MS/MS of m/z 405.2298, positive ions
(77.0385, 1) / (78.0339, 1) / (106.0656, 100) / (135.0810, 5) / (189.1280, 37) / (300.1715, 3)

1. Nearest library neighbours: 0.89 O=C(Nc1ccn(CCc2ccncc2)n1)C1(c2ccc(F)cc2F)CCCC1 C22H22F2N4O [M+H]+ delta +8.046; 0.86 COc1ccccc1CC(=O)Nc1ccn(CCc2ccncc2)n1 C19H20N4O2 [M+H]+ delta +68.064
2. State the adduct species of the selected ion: [M+H]+
3. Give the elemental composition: C24H28N4O2
4. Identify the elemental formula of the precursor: C24H29N4O2+
5. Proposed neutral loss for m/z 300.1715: C7H7N
6. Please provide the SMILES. COc1cc(C2(C(=O)Nc3ccn(CCc4ccncc4)n3)CCCC2)ccc1C
7. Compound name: 1-(3-methoxy-4-methylphenyl)-N-{1-[2-(pyridin-4-yl)ethyl]-1H-pyrazol-3-yl}cyclopentane-1-carboxamide
8. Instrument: Bruker timsTOF Pro 2
9. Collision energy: 40 eV
10. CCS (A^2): 191.2
